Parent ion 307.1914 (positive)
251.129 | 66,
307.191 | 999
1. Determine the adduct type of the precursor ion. [M+H]+
2. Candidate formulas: C19H22N4 (-1.1 ppm), C18H26O4 (+3.3 ppm), C16H28F2OS (+4.0 ppm), C16H23FN4O (-4.8 ppm); 9 CHNOPSFCl formulas within 5 ppm
3. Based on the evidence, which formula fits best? C19H22N4
4. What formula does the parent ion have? C19H23N4+
5. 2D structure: CCCc1cc(NC(C)CC)n2c(nc3ccccc32)c1C#N
6. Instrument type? Orbitrap ID-X
7. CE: 20% (normalized)
